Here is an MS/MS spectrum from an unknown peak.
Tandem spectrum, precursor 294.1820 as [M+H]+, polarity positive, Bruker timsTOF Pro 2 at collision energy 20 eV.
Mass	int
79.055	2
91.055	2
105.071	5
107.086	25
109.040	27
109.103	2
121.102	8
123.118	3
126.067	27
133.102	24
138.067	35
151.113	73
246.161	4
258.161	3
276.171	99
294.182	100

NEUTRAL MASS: 293.1739
PRECURSOR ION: C15H24N3O3+
FRAGMENTS: 276.171 C15H22N3O2+, 151.113 C10H15O+, 138.067 C6H8N3O+
NEUTRAL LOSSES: H2O (water) to 276.171
FORMULA: C15H23N3O3
RDBE: 6
GROUPS: amide; alcohol; pyrazole
NAME: N-({1-hydroxy-8-oxaspiro[4.5]decan-2-yl}methyl)-1-methyl-1H-pyrazole-5-carboxamide
SMILES: Cn1nccc1C(=O)NCC1CCC2(CCOCC2)C1O
